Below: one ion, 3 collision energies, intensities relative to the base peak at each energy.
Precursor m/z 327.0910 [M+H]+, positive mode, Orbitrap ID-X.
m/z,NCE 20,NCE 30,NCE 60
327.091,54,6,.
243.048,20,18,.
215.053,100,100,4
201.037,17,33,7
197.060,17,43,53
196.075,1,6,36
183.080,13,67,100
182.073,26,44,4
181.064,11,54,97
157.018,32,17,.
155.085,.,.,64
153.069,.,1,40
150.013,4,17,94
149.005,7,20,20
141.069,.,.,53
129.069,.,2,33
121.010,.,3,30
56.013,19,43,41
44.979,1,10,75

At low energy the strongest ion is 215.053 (C13H11OS+), but at high energy 183.080 (C13H11O+) outgrows it.
{"fragments": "243.048 C14H11O2S+, 215.053 C13H11OS+, 197.060 C13H9O2+, 183.080 C13H11O+, 182.073 C13H10O+, 181.064 C13H9O+, 157.018 C4H5N4OS+, 149.005 C8H5OS+", "formula": "C16H14N4O2S", "smiles": "c1cccc(Oc2ccc(C(=O)CSc3nnnn3C)cc2)c1"}
